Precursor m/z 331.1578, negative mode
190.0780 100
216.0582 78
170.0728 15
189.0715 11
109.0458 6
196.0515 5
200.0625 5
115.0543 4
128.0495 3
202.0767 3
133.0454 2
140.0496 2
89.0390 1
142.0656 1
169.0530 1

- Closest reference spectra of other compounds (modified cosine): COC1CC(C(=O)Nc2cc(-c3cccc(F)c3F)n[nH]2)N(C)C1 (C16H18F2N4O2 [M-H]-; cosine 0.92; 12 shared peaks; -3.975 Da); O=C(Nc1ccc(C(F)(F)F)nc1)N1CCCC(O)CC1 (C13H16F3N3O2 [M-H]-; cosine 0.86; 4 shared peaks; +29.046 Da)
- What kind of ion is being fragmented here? [M-H]-
- Which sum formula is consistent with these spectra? C17H21FN4O2
- What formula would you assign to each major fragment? 216.0582 C11H7FN3O-, 190.0780 C10H9FN3-, 170.0728 C10H8N3-
- What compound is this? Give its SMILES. COC1CC(C(=O)Nc2cc(-c3cc(C)ccc3F)n[nH]2)N(C)C1
- Any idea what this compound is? (2S,4S)-N-[3-(2-fluoro-5-methylphenyl)-1H-pyrazol-5-yl]-4-methoxy-1-methylpyrrolidine-2-carboxamide
- Which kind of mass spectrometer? Bruker timsTOF Pro 2
- Energy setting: 60 eV
- Collision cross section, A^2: 186.9
